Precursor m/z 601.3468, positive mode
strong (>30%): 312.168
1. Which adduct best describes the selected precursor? [2M+Na]+
2. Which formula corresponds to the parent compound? C16H23N3O2
3. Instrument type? Bruker timsTOF Pro 2
4. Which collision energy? 20/40/60 eV combined
5. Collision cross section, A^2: 260.9
